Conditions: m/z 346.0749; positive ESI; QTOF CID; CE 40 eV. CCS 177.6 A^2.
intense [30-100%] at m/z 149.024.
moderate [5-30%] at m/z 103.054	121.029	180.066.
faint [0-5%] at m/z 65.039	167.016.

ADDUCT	[M+H]+
FORMULA	C17H15NO5S
PRECURSOR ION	C17H16NO5S+
SMILES	CN(C(=O)c1ccc(C(=O)O)cc1)C1CS(=O)(=O)c2ccccc21
